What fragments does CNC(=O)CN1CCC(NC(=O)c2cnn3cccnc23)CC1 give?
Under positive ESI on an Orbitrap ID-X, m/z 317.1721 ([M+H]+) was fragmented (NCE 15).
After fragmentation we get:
> 317.1717;100
> 155.1178;9
> 258.1349;5
> 146.0352;4
> 215.0928;2
